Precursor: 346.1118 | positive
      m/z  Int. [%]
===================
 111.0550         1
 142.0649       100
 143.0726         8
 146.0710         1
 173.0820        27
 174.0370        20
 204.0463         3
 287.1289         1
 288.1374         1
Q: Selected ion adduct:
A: [M+H]+
Q: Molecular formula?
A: C19H15N5S
Q: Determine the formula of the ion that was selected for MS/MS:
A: C19H16N5S+
Q: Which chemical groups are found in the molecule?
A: thioether, benzene ring, pyridine, imidazole
Q: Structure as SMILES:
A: Cn1c2ccccc2n2c(SCc3cnc4ccccc4c3)nnc12
Q: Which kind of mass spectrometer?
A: Orbitrap ID-X
Q: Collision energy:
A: NCE 30
